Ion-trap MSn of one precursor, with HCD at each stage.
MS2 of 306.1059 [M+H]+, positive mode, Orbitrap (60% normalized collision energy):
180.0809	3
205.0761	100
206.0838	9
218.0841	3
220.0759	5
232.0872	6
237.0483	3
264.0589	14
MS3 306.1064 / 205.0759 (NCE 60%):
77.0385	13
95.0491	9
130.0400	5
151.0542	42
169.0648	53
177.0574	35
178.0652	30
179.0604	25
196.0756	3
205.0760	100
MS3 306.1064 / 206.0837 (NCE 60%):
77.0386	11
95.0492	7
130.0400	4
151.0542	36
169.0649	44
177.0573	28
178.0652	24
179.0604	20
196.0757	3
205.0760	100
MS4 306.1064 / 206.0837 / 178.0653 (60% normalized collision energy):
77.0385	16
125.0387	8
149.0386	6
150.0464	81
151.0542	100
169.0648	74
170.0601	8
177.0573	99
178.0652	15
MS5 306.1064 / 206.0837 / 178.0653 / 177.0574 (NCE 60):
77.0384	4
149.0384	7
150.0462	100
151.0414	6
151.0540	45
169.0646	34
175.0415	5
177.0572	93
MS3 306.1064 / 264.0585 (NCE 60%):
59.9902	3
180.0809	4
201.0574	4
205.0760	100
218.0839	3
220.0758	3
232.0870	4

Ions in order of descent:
C18H16N3S+, minus C3H6 gives C15H10N3S+
What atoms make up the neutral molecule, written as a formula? C18H15N3S
Enter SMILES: CCCSc1nnc2c3ccccc3c3ccccc3c2n1
